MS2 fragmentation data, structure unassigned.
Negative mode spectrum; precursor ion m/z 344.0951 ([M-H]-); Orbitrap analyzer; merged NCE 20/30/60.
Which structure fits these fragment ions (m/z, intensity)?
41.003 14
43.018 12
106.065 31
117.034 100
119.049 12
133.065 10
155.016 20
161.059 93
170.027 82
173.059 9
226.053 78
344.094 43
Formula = C18H19NO4S
Smiles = Cc1cccc(S(=O)(=O)NCCC(O)c2cc3ccccc3o2)c1
